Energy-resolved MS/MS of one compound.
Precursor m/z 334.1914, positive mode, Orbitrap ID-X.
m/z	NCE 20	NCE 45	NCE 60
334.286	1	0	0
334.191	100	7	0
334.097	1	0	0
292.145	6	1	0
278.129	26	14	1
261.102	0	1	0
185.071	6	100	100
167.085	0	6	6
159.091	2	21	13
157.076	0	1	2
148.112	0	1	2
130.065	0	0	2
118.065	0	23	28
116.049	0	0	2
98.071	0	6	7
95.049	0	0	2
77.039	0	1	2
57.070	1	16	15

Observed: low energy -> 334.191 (C21H24N3O+) base peak; high energy -> 185.071 (C11H9N2O+) base peak.
{"adduct": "[M+H]+", "fragments": "278.129 C17H16N3O+; 185.071 C11H9N2O+; 159.091 C10H11N2+; 57.070 C4H9+", "formula": "C21H23N3O", "smiles": "Cc1c(C(=O)Nc2ccc(C(C)(C)C)cc2)cnn1-c1ccccc1"}
